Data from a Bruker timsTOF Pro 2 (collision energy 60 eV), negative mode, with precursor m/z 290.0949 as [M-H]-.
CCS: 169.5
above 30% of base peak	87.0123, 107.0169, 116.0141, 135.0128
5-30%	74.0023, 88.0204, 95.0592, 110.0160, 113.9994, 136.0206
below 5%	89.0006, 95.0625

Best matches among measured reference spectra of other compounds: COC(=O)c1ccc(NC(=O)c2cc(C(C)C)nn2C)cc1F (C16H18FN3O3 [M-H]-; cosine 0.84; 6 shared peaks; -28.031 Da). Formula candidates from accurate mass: C14H14FN3O3 (+0.9 ppm), C7H20ClFN5O2P (-1.9 ppm), C10H13N9S (+2.5 ppm), C9H14F5N3O2 (+5.4 ppm), C12H14ClN7 (+7.7 ppm); 37 CHNOPSFCl formulas within 10 ppm. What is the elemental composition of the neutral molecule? C14H14FN3O3. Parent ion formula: C14H13FN3O3-. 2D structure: COC(=O)c1ccc(NC(=O)c2cc(C)nn2C)cc1F.
